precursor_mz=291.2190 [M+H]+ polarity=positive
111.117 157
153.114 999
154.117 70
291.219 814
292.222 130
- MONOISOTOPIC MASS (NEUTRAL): 290.2107
- Possible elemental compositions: C13H27FN4O2 (-0.3 ppm), C16H26N4O (+3.7 ppm), C15H30O5 (+8.3 ppm); 8 CHNOPSFCl formulas within 10 ppm
- What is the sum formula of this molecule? C16H26N4O
- Give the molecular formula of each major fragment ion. 153.114 C7H13N4+, 111.117 C8H15+
- SMILES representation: [nH]1cnnc1C1CCN(C(=O)C2CCC(CC)CC2)CC1
- Instrument: Bruker timsTOF Pro 2
- Energy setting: 20 eV
